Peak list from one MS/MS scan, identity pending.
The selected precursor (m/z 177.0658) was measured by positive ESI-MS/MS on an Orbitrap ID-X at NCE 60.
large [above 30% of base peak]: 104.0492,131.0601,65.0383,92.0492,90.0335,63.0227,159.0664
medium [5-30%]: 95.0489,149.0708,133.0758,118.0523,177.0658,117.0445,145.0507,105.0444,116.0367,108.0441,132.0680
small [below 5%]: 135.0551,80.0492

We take [M+H]+, so the intact neutral weighs 177.0658 - 1.0073 = 176.0585 Da.
Filtering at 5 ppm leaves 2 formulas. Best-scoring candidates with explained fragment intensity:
C9H8N2O2 -0.3 ppm, 92%
C4H9ClN6 +4.6 ppm, 0%
Assigning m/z 131.0601 as C8H7N2+ works for C9H8N2O2; the same peak has no subformula in C4H9ClN6.
C9H8N2O2 was retained as the molecular formula: -0.3 ppm, RDBE 7, best fragment agreement.
Fragments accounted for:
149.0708 C8H9N2O+, loss of carbon monoxide (CO)
133.0758 C8H9N2+, loss of carbon dioxide (CO2)
132.0680 C8H8N2+, loss of CHO2
131.0601 C8H7N2+, loss of formic acid (or H2O + CO) (CH2O2)
118.0523 C7H6N2+, loss of C2H3O2
117.0445 C7H5N2+, loss of C2H4O2
116.0367 C7H4N2+, loss of C2H5O2
Product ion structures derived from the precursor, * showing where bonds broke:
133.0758 *c1cccc2ncn(C)c12
132.0680 *c1cccc2ncn(C)c12
131.0601 *c1cccc2ncn(C)c12
118.0523 *c1cccc2ncn(*)c12
Assigned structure Cn1cnc2cccc(C(=O)O)c21; molecular formula C9H8N2O2.
